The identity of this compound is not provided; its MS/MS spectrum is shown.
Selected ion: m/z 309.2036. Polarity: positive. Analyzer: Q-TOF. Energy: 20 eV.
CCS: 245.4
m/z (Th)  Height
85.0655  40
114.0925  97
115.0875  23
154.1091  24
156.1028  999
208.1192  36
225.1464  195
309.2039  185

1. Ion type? [M+H]+
2. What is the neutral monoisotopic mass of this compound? 308.1961
3. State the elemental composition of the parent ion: C14H25N6O2+
4. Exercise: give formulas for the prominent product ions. 225.1464 C9H17N6O+; 208.1192 C9H14N5O+; 156.1028 C8H14NO2+; 114.0925 C6H12NO+; 85.0655 C5H9O+
5. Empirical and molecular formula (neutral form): C14H24N6O2
6. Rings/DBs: 6
7. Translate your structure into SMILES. CC(C)CC(=O)NCCC(=O)NC(C)c1nnnn1C1CC1
